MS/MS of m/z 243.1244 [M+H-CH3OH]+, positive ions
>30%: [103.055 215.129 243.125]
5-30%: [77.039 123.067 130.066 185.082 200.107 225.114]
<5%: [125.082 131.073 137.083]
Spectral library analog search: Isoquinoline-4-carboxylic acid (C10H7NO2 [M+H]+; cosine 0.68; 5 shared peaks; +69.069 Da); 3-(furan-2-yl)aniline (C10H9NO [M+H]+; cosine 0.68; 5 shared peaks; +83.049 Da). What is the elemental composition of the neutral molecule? C14H18N4O2. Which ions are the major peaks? 225.114 C13H13N4+, 215.129 C12H15N4+, 137.083 C6H9N4+, 131.073 C9H9N+, 130.066 C9H8N+, 123.067 C5H7N4+, 103.055 C8H7+, 77.039 C6H5+. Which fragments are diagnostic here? 77.039 = phenyl. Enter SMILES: COC(C)(C(=O)Nc1nc(C)n(C)n1)c1ccccc1. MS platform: Bruker timsTOF Pro 2. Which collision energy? stepped 20/40/60 eV.
